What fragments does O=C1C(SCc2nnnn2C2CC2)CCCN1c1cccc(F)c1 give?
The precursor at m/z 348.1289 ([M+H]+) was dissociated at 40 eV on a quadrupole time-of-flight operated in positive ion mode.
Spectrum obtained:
<peaks>
mz[87.0268]=22 (C4H7S+)
mz[124.0562]=10 (C7H7FN+)
mz[150.0718]=6 (C9H9FN+)
mz[162.0722]=78 (C10H9FN+)
mz[164.0875]=20 (C10H11FN+)
mz[192.0826]=13 (C11H11FNO+)
mz[193.0893]=7
mz[196.0599]=100 (C10H11FNS+)
mz[198.0570]=6 (C7H10N4OS+)
mz[208.0597]=7 (C11H11FNS+)
mz[224.0545]=20 (C11H11FNOS+)
mz[238.0699]=16 (C12H13FNOS+)
</peaks>
